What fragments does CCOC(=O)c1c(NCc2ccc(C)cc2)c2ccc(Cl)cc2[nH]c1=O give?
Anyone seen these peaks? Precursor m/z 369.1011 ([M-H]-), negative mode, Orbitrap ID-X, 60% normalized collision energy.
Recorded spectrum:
41.9979,44 = CNO- / 142.0286,54 / 150.0105,20 / 151.0055,36 / 178.0051,100 / 259.0856,30 / 265.0510,10 / 295.0626,13
